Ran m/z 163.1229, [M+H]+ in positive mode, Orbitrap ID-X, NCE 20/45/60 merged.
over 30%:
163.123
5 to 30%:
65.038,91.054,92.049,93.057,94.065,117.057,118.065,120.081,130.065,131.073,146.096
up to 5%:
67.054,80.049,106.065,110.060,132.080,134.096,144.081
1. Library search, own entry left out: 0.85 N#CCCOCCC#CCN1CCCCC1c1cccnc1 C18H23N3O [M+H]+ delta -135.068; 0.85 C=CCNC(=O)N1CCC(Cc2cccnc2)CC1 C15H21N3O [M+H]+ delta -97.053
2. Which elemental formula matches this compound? C10H14N2
3. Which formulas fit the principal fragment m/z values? 130.065 C9H8N+; 118.065 C8H8N+; 117.057 C8H7N+; 94.065 C6H8N+; 92.049 C6H6N+
4. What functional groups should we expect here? secondary amine; pyridine; piperidine
5. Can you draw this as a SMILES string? c1cncc(C2CCCCN2)c1
6. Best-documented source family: Solanaceae
